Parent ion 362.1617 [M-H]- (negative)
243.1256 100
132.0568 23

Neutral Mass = 363.1695
Formula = C20H21N5O2
Fragments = 243.1256 C13H15N4O-, 132.0568 C7H6N3-
Name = N3-(1H-indazol-5-yl)-N1-phenylpiperidine-1,3-dicarboxamide
Smiles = O=C(Nc1ccc2[nH]ncc2c1)C1CCCN(C(=O)Nc2ccccc2)C1
Instrument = Bruker timsTOF Pro 2
Collision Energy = 20/40/60 eV combined
Ccs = 204.1
